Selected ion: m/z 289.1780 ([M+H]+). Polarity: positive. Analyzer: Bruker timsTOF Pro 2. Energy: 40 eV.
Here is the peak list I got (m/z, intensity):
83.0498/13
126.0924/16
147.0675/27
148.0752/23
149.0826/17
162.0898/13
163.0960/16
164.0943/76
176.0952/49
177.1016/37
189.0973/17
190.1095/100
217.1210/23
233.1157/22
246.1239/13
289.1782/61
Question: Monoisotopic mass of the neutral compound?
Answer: 288.1699
Question: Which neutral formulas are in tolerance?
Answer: C14H20N6O (+3.0 ppm), C14H28N2S2 (+4.6 ppm), C16H26F2S (-5.6 ppm), C13H24N2O5 (+7.6 ppm); 15 CHNOPSFCl formulas within 10 ppm
Question: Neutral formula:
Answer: C14H20N6O
Question: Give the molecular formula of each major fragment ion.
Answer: 233.1157 C10H13N6O+; 217.1210 C10H13N6+; 190.1095 C9H12N5+; 176.0952 C8H10N5+; 164.0943 C7H10N5+; 149.0826 C7H9N4+; 147.0675 C7H7N4+; 126.0924 C7H12NO+
Question: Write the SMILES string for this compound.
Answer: CCCC1C(=O)NCCN1c1nc(C)nc2c1cnn2C
Question: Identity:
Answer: 4-{1,6-dimethyl-1H-pyrazolo[3,4-d]pyrimidin-4-yl}-3-propylpiperazin-2-one
